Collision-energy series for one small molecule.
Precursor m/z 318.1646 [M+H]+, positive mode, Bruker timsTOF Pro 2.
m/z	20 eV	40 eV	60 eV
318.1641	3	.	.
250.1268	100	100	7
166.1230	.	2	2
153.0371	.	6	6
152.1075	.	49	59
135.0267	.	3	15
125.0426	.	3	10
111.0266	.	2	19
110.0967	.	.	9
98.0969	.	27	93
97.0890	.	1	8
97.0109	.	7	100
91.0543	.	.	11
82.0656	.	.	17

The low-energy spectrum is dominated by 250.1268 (C14H20NOS+), the high-energy spectrum by 97.0109 (C5H5S+).
{"formula": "C17H23N3OS", "smiles": "O=C(CCCc1cccs1)N1CCCCC1Cn1cccn1"}
